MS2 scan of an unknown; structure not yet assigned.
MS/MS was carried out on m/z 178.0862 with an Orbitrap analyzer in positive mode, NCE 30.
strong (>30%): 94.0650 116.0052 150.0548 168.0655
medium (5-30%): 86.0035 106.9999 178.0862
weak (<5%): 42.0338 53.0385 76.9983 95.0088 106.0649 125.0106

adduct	[M+H-H2O]+
neutral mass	195.0895
precursor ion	C10H12NO2+
fragments	150.0548 C8H8NO2+; 94.0650 C6H8N+
neutral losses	C2H4 (ethylene) to 150.0548
formula	C10H13NO3
rdbe	5
groups	carboxylic acid; pyridine
smiles	CCn1c(C)cc(C)c(C(=O)O)c1=O
